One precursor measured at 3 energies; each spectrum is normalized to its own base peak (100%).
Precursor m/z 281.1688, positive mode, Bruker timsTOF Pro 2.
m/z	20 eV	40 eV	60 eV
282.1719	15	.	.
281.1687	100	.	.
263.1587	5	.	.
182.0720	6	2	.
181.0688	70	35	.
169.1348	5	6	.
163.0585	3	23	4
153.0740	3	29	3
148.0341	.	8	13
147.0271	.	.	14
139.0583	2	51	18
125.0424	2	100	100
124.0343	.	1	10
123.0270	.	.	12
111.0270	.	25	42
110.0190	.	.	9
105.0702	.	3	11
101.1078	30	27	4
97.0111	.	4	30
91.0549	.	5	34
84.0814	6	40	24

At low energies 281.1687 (C15H25N2OS+) dominates the spectrum; 125.0424 (C7H9S+) does so at high energies.
Question: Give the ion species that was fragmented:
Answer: [M+H]+
Question: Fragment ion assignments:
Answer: 181.0688 C10H13OS+, 163.0585 C10H11S+, 153.0740 C9H13S+, 148.0341 C9H8S+, 147.0271 C9H7S+, 139.0583 C8H11S+, 125.0424 C7H9S+, 124.0343 C7H8S+
Question: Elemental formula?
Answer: C15H24N2OS
Question: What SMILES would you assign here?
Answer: Cc1cc(CCCC(=O)N2CCC(CN)C2)c(C)s1
Question: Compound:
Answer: 1-[3-(aminomethyl)pyrrolidin-1-yl]-4-(2,5-dimethylthiophen-3-yl)butan-1-one
